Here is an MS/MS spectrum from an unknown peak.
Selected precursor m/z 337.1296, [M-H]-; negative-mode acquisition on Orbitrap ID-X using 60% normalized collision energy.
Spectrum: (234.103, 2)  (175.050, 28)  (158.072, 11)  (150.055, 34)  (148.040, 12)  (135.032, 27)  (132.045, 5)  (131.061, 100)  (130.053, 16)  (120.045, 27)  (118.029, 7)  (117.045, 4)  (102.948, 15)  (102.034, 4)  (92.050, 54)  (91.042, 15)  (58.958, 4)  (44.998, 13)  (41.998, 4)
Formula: C18H18N4O3
Smiles: COC(=O)c1ccccc1NC(=O)CNCn1cnc2ccccc21
